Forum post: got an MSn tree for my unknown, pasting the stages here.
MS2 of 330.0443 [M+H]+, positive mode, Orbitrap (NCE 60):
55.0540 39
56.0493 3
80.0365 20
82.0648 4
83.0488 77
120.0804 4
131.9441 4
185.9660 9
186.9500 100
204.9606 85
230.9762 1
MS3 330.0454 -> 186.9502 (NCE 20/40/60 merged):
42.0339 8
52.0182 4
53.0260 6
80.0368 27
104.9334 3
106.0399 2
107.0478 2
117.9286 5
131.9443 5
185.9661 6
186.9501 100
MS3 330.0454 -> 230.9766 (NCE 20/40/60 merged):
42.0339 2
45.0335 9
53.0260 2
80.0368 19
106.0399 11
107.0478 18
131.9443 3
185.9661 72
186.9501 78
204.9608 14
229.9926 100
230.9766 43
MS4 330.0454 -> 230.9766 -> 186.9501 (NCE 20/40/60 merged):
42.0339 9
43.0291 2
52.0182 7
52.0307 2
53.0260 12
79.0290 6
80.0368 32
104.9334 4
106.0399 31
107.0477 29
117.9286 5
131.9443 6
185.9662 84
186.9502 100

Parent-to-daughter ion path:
C12H17BrN3O3+ -(C7H13NO2)-> C5H4BrN2O+
C12H17BrN3O3+ -(C5H9NO)-> C7H8BrN2O2+ -(C2H4O)-> C5H4BrN2O+
formula	C12H16BrN3O3
smiles	O1CCC2(C1)CN(C(=O)c1nn(C)cc1Br)CCO2
